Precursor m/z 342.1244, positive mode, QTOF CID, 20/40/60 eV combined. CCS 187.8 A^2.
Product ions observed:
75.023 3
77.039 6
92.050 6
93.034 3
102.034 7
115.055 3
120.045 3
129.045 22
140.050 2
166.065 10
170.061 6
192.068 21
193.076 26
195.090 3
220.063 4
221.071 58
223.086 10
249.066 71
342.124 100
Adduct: [M+H]+
Neutral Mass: 341.1164
Precursor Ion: C21H16N3O2+
Fragments: 249.066 C15H9N2O2+, 221.071 C14H9N2O+, 193.076 C13H9N2+, 192.068 C13H8N2+, 129.045 C8H5N2+
Diagnostic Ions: 77.039 = phenyl
Formula: C21H15N3O2
Rdbe: 16
Groups: amide, benzene ring
Name: N-phenyl-3-(quinoxalin-2-yloxy)benzamide
Smiles: O=C(Nc1ccccc1)c1cccc(Oc2cnc3ccccc3n2)c1
